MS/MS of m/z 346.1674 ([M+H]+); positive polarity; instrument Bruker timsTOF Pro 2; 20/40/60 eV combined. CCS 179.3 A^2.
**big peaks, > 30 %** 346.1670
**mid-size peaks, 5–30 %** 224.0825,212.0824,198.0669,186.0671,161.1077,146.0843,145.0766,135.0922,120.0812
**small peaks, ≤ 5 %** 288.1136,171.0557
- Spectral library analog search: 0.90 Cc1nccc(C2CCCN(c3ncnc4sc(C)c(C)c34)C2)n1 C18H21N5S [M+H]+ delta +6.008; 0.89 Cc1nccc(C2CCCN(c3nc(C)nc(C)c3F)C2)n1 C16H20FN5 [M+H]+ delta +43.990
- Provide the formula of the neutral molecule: C20H19N5O
- Major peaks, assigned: 161.1077 C10H13N2+; 146.0843 C9H10N2+; 135.0922 C8H11N2+
- Identify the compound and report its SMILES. Cc1nccc(C2CCCN(c3ncnc4c3oc3ccccc34)C2)n1
